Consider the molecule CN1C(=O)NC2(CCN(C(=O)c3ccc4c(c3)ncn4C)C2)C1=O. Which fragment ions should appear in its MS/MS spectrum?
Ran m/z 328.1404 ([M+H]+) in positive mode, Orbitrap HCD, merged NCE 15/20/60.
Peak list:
n;Ion m/z;norm. int. [%]
1;104.0491;3
2;131.0600;18
3;132.0678;7
4;149.0706;25
5;159.0550;100
6;159.0666;32
7;328.1402;100
